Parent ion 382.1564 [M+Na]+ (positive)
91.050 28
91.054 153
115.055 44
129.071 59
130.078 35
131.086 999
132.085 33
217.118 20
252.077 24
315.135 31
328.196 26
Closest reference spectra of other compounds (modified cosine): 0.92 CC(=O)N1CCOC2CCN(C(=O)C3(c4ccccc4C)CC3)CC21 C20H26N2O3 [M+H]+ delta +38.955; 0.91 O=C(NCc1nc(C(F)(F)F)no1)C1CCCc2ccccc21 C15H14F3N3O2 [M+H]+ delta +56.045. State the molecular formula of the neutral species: C19H25N3O2S. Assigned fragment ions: 131.086 C10H11+, 130.078 C10H10+, 91.054 C7H7+. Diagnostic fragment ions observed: 91.054 = benzyl/tropylium. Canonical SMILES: Cc1ccc2c(c1)CCC2NS(=O)(=O)c1cnn(C2CCCCC2)c1. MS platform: Bruker timsTOF Pro 2. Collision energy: 40 eV. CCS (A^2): 197.4.
